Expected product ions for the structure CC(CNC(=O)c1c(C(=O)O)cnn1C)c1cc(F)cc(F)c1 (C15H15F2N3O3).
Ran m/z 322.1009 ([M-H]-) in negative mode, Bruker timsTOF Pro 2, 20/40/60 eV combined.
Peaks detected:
278.1107:999 141.0521:840 322.1008:591 139.0363:138 196.0573:98 119.0298:81 81.0449:72 124.0509:41
Collision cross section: 184.7
